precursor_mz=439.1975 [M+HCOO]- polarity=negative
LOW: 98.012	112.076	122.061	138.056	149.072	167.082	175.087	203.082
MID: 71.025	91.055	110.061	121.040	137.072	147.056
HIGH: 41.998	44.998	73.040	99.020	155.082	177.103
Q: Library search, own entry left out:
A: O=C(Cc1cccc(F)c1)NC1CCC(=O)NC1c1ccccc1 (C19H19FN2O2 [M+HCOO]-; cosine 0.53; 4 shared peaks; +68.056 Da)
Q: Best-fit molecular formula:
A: C22H26N4O3
Q: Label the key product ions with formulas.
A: 177.103 C10H13N2O-; 155.082 C7H11N2O2-; 73.040 C2H5N2O-
Q: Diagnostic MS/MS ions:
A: 41.998 = cyanate
Q: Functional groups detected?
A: amide, benzene ring, pyridine, piperidine
Q: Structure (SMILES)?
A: O=C(CNC(=O)C1CCCN(C(=O)c2ccncc2)C1)NCCc1ccccc1
Q: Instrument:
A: Orbitrap ID-X
Q: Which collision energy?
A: NCE 60%
